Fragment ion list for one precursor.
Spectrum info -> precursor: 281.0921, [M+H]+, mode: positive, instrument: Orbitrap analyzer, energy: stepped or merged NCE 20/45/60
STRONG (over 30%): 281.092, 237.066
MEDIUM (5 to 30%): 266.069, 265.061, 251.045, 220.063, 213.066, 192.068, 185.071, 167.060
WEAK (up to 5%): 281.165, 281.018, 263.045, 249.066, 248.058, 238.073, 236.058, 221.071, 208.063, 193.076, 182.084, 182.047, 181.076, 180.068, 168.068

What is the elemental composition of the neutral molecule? C16H12N2O3
What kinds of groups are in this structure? methoxy; benzene ring; pyridine; indole
Putative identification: 4,5-DIMETHOXYCANTHIN-6-ONE
Suggested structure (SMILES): COc1c(OC)c2nccc3c4ccccc4n(c1=O)c23
